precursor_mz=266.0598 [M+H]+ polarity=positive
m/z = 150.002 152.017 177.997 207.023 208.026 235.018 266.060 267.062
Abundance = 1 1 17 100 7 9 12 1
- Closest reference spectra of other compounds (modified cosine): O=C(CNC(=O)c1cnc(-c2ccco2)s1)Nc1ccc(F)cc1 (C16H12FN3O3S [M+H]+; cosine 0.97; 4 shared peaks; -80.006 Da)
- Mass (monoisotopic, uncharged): 265.0521
- Which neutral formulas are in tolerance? C9H5F2N7O (+0.6 ppm), C7H14ClF2NO5 (-1.3 ppm), C11H11N3O3S (+1.6 ppm); 34 CHNOPSFCl formulas within 10 ppm
- Neutral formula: C11H11N3O3S
- Tentative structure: CNC(=O)CNC(=O)c1cnc(-c2ccco2)s1
- Instrument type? Bruker timsTOF Pro 2
- Collision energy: 20 eV
- Collision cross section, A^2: 159.8
